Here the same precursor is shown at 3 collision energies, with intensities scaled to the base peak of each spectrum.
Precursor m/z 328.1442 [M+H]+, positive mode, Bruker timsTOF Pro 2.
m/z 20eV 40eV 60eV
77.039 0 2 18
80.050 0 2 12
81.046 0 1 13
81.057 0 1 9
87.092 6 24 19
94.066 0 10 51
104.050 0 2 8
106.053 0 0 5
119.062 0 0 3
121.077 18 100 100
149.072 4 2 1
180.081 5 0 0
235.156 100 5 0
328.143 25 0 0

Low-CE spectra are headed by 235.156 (C12H19N4O+); high-CE spectra are headed by 121.077 (C7H9N2+).
Question: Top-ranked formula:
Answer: C13H21N5O3S
Question: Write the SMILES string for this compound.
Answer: C1Cc2cn[nH]c2CC1C(=O)N1CCN(S(=O)(=O)NC)CC1
